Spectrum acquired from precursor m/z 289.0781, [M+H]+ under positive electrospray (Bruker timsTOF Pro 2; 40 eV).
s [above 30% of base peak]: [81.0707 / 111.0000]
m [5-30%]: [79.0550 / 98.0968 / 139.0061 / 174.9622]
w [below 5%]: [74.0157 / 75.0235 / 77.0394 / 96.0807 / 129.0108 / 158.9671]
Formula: C12H17ClN2O2S
Smiles: NC1CCCCC1NS(=O)(=O)c1ccc(Cl)cc1
Name: N-[(1R,2R)-2-aminocyclohexyl]-4-chlorobenzene-1-sulfonamide
